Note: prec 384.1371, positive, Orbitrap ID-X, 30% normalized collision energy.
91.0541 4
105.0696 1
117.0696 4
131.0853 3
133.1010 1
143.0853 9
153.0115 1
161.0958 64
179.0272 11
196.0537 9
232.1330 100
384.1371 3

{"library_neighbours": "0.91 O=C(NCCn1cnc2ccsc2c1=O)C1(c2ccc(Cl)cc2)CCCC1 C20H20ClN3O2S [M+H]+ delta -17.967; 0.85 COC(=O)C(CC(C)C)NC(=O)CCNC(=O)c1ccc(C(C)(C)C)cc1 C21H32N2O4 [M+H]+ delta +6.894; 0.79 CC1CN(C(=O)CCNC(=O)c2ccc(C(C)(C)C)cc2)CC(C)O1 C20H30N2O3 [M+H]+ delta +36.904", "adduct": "[M+H]+", "candidate_formulas": "C20H21N3O3S (-1.4 ppm), C11H23FN7O3PS (-1.7 ppm), C11H21N5O10 (+2.6 ppm); 58 CHNOPSFCl formulas within 5 ppm", "formula": "C20H21N3O3S", "rdbe": "12", "groups": "amide; benzene ring; thiophene; pyrimidine", "smiles": "O=C(NCCn1cnc2ccsc2c1=O)C1(c2ccccc2)CCOCC1"}
